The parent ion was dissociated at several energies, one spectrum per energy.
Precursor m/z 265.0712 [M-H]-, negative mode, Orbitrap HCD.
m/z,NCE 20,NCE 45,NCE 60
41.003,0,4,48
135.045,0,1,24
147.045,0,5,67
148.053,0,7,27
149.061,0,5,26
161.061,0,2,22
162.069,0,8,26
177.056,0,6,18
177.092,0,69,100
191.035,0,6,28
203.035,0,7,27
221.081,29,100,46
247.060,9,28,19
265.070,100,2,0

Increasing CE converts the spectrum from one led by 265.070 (C13H13O6-) to one led by 177.092 (C11H13O2-).
Which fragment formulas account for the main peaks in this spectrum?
247.060 C13H11O5-, 221.081 C12H13O4-, 203.035 C11H7O4-, 191.035 C10H7O4-, 177.092 C11H13O2-, 177.056 C10H9O3-, 162.069 C10H10O2-, 161.061 C10H9O2-
Elemental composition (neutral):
C13H14O6
Class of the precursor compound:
Benzoic acids and derivatives
Output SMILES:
c1(O)c(C(=O)O)c(O)c(C)c2c1C(=O)OC(C)C2C
Identified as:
Dihydrocitrinone
